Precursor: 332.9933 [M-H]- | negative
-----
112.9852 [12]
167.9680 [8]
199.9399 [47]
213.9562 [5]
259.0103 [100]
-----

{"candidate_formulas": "C7H13Cl2FN6S2 (+0.5 ppm), C15H11ClN2OS2 (+1.3 ppm), C9H8Cl2F4N4O (-1.7 ppm); 58 CHNOPSFCl formulas within 5 ppm", "formula": "C15H11ClN2OS2", "precursor_ion": "C15H10ClN2OS2-", "fragments": "213.9562 C8H5ClNS2-, 199.9399 C7H3ClNS2-, 167.9680 C7H3ClNS-", "smiles": "O=C(CSc1nc2cc(Cl)ccc2s1)Nc1ccccc1", "instrument": "Orbitrap ID-X", "collision_energy": "NCE 20"}
